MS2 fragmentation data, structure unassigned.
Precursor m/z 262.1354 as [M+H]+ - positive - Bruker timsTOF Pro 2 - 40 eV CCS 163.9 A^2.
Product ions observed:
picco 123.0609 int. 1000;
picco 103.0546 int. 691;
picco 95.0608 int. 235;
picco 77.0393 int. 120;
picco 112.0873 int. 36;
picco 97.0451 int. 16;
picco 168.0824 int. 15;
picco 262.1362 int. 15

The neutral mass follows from [M+H]+ as 262.1354 - 1.0073 = 261.1281 Da.
Taking C14H16FN3O from the 12 candidates at 10 ppm (+1.5 ppm error, RDBE 8).
Taking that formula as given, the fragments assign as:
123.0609 C8H8F+, loss of C6H9N3O
112.0873 C5H10N3+, loss of C9H7FO
103.0546 C8H7+, loss of C6H10FN3O
95.0608 C5H7N2+, loss of C9H10FNO
Which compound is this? N-(3,5-dimethyl-1H-pyrazol-4-yl)-2-(2-fluorophenyl)propanamide, C14H16FN3O, SMILES Cc1n[nH]c(C)c1NC(=O)C(C)c1ccccc1F.
